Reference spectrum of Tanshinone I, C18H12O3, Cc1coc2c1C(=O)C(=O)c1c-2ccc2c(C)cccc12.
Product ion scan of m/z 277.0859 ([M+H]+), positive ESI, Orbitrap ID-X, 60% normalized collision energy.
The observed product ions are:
big peaks (above 30% of base peak):
178.0779
mid-size peaks (5-30%):
169.0649 / 193.1013 / 202.0779 / 203.0854 / 234.0677 / 249.0915
small peaks (below 5%):
159.0808 / 165.0703 / 177.0697 / 179.0858 / 192.0933 / 205.0647 / 206.0730 / 221.0968
